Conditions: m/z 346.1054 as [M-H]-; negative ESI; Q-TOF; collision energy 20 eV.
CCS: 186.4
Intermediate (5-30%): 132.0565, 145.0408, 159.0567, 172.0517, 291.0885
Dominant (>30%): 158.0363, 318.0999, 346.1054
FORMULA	C17H13N7O2
FRAGMENTS	172.0517 C9H6N3O-; 159.0567 C9H7N2O-; 145.0408 C8H5N2O-
SMILES	n1ncn(-c2ccc(NC(=O)Cn3cnc4ccccc4c3=O)cc2)n1
